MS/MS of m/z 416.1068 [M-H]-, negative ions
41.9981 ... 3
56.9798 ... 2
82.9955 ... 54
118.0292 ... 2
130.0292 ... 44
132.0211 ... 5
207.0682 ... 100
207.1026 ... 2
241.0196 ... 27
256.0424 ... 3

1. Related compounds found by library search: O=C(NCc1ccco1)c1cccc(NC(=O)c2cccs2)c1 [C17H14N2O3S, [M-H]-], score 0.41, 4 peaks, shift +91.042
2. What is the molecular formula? C23H19N3O3S
3. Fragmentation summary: 82.9955 C4H3S-
4. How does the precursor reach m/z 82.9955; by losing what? C19H15N3O3
5. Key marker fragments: 41.9981 = cyanate
6. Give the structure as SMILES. COc1ccc(-c2c(NC(=O)c3cccs3)n(-c3ccccc3)nc(C)c2=O)cc1
7. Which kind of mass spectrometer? Orbitrap ID-X
8. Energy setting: NCE 60%
